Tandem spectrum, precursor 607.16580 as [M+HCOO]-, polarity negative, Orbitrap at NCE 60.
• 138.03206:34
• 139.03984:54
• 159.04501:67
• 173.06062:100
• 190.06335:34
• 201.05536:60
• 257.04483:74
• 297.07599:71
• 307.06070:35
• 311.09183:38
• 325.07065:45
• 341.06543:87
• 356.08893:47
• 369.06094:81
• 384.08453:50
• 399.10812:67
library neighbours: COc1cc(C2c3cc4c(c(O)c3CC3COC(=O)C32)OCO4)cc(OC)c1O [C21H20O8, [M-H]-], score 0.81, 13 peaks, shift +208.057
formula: C27H30O13
fragments: 369.06094 C19H13O8-; 341.06543 C18H13O7-; 173.06062 C11H9O2-
class: Lignans, neolignans and related compounds / Lignan glycosides
smiles: COc1cc(C2c3cc4c(c(OC5OC(CO)C(O)C(O)C5O)c3CC3COC(=O)C32)OCO4)cc(OC)c1O
name: alpha-peltatin-beta-D-glucoside
main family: Berberidaceae
